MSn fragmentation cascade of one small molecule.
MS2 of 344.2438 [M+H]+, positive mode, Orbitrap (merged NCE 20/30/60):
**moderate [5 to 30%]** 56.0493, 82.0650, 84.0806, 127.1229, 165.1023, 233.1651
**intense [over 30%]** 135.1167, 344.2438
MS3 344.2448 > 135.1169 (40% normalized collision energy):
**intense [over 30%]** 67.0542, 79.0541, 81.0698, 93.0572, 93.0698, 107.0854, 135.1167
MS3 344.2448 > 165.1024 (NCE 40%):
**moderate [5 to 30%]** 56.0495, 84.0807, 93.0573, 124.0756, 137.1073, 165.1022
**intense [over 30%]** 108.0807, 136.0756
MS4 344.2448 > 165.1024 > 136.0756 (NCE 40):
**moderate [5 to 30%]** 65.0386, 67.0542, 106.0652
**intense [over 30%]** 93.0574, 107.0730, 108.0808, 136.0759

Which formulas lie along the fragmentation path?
C19H30N5O+ -(C9H15N5O)-> C10H15+
Formula: C19H29N5O
Smiles: Cc1c(C(=O)NC23CC4CC(CC(C4)C2)C3)nnn1C1CCNCC1
